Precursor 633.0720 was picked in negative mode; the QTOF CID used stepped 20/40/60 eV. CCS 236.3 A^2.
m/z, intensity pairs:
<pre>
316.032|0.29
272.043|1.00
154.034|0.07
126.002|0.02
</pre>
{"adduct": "[2M-H]-", "formula": "C12H15NO5S2", "fragments": "316.032 C12H14NO5S2-; 272.043 C11H14NO3S2-; 154.034 C7H8NOS-", "smiles": "CCN(C(=O)c1ccc(C(=O)O)s1)C1CCS(=O)(=O)C1", "name": "5-[(1,1-dioxo-1lambda6-thiolan-3-yl)(ethyl)carbamoyl]thiophene-2-carboxylic acid"}
